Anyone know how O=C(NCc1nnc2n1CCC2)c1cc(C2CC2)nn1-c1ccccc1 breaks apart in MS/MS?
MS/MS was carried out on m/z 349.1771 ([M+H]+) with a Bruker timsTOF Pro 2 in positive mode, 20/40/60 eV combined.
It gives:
ABUNDANT: 122.0717; 211.0874; 349.1777
LESS ABUNDANT: 110.0718; 143.0666; 155.0630; 168.0686
LOW ABUNDANCE: 77.0387; 89.0384; 93.0574; 116.0499; 117.0567; 128.0564; 129.0701; 142.0553; 156.0812; 167.0680; 182.0842; 332.1518
CCS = 194.4
